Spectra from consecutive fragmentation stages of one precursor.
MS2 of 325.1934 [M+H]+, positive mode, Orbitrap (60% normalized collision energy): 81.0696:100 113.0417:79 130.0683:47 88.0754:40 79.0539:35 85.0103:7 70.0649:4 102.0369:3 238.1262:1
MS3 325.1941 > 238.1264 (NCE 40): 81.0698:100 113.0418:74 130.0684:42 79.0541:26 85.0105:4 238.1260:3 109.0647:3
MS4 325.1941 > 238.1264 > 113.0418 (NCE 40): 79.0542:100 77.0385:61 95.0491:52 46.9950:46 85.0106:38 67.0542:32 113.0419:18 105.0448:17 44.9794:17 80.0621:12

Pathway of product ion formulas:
C17H29N2O2S+ -(C4H9NO)-> C13H20NOS+ -(C7H11NO)-> C6H9S+
FORMULA: C17H28N2O2S
SMILES: C1COCCN1C1(CNC(=O)C2CC=CCC2)CCSCC1
